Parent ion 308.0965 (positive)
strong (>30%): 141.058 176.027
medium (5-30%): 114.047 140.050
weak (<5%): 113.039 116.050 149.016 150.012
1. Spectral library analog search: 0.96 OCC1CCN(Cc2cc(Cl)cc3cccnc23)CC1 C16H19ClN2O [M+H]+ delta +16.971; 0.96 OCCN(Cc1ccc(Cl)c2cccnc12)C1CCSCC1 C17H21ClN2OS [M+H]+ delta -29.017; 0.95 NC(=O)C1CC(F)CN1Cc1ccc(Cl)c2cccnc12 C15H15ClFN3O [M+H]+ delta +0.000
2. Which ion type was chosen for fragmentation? [M+H]+
3. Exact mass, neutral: 307.0888
4. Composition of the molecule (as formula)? C15H15ClFN3O
5. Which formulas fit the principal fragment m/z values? 176.027 C10H7ClN+, 140.050 C10H6N+
6. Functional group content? amide, tertiary amine, benzene ring, pyridine, pyrrolidine, aryl chloride
7. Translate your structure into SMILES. NC(=O)C1CC(F)CN1Cc1cc(Cl)cc2cccnc12
8. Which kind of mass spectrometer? Bruker timsTOF Pro 2
9. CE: 60 eV
10. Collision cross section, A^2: 164.5
